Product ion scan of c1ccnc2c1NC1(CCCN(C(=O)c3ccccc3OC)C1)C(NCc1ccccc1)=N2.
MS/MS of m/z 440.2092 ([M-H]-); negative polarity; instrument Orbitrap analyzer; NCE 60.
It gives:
+ [below 5%]: 184.0878 [C11H10N3-], 223.0971 [C13H11N4-]
++ [5-30%]: 41.9980 [CNO-], 93.0339 [C6H5O-], 118.0295 [C7H4NO-], 132.0434 [C6H4N4-], 132.0560 [C7H6N3-], 162.0547, 170.0711 [C10H8N3-], 171.0792 [C10H9N3-], 172.0872 [C10H10N3-], 186.1028 [C11H12N3-], 198.0903 [C11H10N4-], 301.1084 [C18H13N4O-], 333.1345 [C19H17N4O2-]
+++ [above 30% of base peak]: 118.0404 [C6H4N3-], 136.0396 [C7H6NO2-], 213.1136 [C12H13N4-]
